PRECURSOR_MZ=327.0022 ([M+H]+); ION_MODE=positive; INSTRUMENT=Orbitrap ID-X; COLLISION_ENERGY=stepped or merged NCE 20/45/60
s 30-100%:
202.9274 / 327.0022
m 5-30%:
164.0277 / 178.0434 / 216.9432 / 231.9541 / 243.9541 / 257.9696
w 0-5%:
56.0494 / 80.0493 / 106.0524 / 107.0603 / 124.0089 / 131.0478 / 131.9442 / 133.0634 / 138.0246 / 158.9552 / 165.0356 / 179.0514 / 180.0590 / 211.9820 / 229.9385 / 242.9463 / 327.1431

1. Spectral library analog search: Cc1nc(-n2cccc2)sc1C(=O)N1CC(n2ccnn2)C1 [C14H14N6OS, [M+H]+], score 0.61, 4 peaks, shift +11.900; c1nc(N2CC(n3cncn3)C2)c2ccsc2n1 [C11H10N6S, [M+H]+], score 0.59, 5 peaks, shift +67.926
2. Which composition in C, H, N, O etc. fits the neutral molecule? C10H11BrN6S
3. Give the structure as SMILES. CSc1ncc(Br)c(N2CC(n3nccn3)C2)n1
